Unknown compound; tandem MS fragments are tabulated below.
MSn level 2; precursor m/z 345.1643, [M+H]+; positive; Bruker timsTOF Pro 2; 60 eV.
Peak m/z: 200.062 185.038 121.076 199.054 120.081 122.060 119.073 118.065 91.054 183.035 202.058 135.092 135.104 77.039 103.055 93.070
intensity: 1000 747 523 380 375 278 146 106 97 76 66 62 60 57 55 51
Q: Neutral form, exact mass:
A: 344.1558
Q: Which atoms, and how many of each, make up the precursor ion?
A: C19H25N2O2S+
Q: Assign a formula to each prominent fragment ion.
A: 120.081 C8H10N+; 119.073 C8H9N+; 118.065 C8H8N+
Q: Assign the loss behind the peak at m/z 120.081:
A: C11H15NO2S
Q: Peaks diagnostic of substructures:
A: 77.039 = phenyl
Q: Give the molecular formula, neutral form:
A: C19H24N2O2S
Q: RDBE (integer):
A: 9
Q: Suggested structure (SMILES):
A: Cc1ccc(S(=O)(=O)NC2(c3ccccc3)CCC2)cc1N(C)C
